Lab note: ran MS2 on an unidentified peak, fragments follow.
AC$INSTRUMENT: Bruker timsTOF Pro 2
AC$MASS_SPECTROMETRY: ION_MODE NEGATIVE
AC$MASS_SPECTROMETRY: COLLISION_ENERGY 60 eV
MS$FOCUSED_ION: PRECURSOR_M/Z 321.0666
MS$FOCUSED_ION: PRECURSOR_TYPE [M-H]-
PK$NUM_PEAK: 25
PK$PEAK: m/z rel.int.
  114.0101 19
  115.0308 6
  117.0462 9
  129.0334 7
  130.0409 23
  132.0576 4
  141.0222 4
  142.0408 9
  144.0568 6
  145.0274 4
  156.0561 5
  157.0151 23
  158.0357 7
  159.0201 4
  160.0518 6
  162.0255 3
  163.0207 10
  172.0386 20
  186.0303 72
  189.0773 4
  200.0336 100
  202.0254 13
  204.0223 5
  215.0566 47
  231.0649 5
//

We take [M-H]-, so the intact neutral weighs 321.0666 + 1.0073 = 322.0739 Da.
Within 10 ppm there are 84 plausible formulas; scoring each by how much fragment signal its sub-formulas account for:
C11H8F2N8O2 +0.2 ppm, 100%
C13H11F5N2O2 -0.6 ppm, 100%
C13H14N4O4S +0.9 ppm, 100%
C12H12FN6O2P -1.4 ppm, 100%
C16H10F4N2O +3.0 ppm, 99%
Fragments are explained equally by C13H14N4O4S and C11H8F2N8O2; identified formula C13H14N4O4S (+0.9 ppm, RDBE 9).
Subformula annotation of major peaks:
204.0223 C9H6N3OS-, loss of C4H7NO3
202.0254 C9H4N3O3-, loss of C4H9NOS
186.0303 C9H4N3O2-, loss of C4H9NO2S
160.0518 C8H6N3O-, loss of C5H7NO3S
158.0357 C8H4N3O-, loss of C5H9NO3S
144.0568 C8H6N3-, loss of C5H7NO4S
142.0408 C8H4N3-, loss of C5H9NO4S
132.0576 C7H6N3-, loss of C6H7NO4S
130.0409 C7H4N3-, loss of C6H9NO4S
Annotated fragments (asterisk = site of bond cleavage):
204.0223 *CSc1nc2nc(C)cc(*)c2c(=O)[nH]1
186.0303 *C(=O)c1cc(C)nc2nc(*)[nH]c(=O)c12
160.0518 *c1nc2nc(C)cc(*)c2c(=O)[nH]1
158.0357 *c1nc2nc(C)cc(*)c2c(=O)[nH]1
Here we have methyl 7-methyl-2-{[(methylcarbamoyl)methyl]sulfanyl}-4-oxo-3H,4H-pyrido[2,3-d]pyrimidine-5-carboxylate, C13H14N4O4S, whose SMILES is CNC(=O)CSc1nc2nc(C)cc(C(=O)OC)c2c(=O)[nH]1.
